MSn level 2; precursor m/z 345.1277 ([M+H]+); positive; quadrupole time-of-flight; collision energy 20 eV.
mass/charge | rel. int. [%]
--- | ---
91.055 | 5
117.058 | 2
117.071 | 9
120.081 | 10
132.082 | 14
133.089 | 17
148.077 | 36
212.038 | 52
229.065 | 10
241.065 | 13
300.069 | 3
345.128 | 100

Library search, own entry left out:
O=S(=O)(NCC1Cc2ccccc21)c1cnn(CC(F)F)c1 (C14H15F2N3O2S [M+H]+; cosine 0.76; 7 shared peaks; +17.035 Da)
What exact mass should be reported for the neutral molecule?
344.1195
Possible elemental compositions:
C9H22FN6O3PS (+2.5 ppm), C18H20N2O3S (+2.8 ppm), C17H23Cl2FN2 (-5.3 ppm), C13H21ClN6OS (+5.3 ppm); 82 CHNOPSFCl formulas within 10 ppm
What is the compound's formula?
C18H20N2O3S
Any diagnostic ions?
91.055 = benzyl/tropylium
Putative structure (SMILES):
CN(C)C(=O)c1ccc(S(=O)(=O)NCC2Cc3ccccc32)cc1
